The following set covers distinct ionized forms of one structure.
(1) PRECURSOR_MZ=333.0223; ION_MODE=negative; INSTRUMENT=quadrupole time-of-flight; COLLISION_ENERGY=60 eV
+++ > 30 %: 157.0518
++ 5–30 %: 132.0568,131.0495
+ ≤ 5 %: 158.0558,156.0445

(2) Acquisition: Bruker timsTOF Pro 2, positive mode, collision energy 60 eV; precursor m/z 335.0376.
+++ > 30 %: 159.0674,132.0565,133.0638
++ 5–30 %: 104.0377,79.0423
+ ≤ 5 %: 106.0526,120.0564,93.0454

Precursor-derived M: 334.0296 from 333.0223 as [M-H]-, 334.0303 from 335.0376 as [M+H]+.
FORMULA	C14H11ClN4O2S
FRAGMENTS	from the [M+H]+ precursor, 159.0674 C8H7N4+, 79.0423 C5H5N+
SMILES	Clc1ccccc1S(=O)(=O)Nc1cnccc1-n1cccn1
